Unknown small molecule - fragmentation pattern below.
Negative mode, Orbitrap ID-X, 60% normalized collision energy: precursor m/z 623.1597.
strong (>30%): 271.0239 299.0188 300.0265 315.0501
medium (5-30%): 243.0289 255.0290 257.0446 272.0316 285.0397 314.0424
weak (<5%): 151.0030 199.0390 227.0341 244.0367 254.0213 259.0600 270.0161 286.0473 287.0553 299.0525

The [M-H]- assignment implies a neutral mass of 623.1597 + 1.0073 = 624.1670 Da.
Tolerance 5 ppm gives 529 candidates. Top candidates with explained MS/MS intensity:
C26H22F6N8O4 +0.2 ppm, 100%
C30H26F2N4O9 +0.3 ppm, 100%
C28H32O16 -3.3 ppm, 100%
Tie-break: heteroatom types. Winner C28H32O16 (-3.3 ppm, RDBE 13); runner-up C26H22F6N8O4 needs more element kinds.
Annotated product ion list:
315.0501 C16H11O7-, loss of C12H20O9
314.0424 C16H10O7-, loss of C12H21O9
300.0265 C15H8O7-, loss of C13H23O9
299.0188 C15H7O7-, loss of C13H24O9
285.0397 C15H9O6-, loss of C13H22O10
271.0239 C14H7O6-, loss of C14H24O10
255.0290 C14H7O5-, loss of C14H24O11
Substructure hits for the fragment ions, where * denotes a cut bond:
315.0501 *Oc1c(-c2ccc(O)c(OC)c2)oc2cc(O)cc(O)c2c1=O
314.0424 *Oc1c(-c2ccc(O)c(OC)c2)oc2cc(O)cc(O)c2c1=O
300.0265 *Oc1cc(-c2oc3cc(O)cc(O)c3c(=O)c2O*)ccc1O
299.0188 *Oc1cc(-c2oc3cc(O)cc(O)c3c(=O)c2O*)ccc1O
So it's COc1cc(-c2oc3cc(O)cc(O)c3c(=O)c2OC2OC(COC3OC(C)C(O)C(O)C3O)C(O)C(O)C2O)ccc1O, which fits C28H32O16.
Biological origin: Calendula officinalis, Ginkgo biloba, Artemisia capillaris, Nitraria retusa and 43 more
